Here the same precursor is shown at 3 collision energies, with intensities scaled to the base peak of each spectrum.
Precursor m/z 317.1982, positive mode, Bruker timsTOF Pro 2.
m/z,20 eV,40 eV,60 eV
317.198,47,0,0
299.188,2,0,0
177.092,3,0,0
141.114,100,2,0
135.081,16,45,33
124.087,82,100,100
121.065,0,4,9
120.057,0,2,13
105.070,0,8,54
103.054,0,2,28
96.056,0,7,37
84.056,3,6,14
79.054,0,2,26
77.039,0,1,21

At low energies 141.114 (C6H13N4+) dominates the spectrum; 124.087 (C6H10N3+) does so at high energies.
What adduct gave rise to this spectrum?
[M+H]+
Top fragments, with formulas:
141.114 C6H13N4+; 135.081 C9H11O+; 124.087 C6H10N3+; 120.057 C6H6N3+; 105.070 C8H9+; 103.054 C8H7+; 96.056 C4H6N3+; 84.056 C3H6N3+
Formula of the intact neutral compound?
C17H24N4O2
Translate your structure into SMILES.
CCC(NC(=O)CC(C)c1cccc(OC)c1)c1nc(C)n[nH]1
